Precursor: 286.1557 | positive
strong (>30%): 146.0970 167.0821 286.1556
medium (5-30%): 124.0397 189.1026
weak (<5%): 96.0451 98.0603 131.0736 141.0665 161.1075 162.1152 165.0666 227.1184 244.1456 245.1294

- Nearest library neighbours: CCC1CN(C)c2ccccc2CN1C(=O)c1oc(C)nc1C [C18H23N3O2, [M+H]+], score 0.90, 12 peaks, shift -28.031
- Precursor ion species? [M+H]+
- Give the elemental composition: C16H19N3O2
- For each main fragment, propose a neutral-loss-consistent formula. 189.1026 C11H13N2O+, 167.0821 C8H11N2O2+, 146.0970 C10H12N+
- Deduced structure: Cc1nc(C)c(C(=O)N2CCN(C)c3ccccc3C2)o1
- Which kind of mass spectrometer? Bruker timsTOF Pro 2
- CE: 20 eV
- CCS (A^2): 170.6
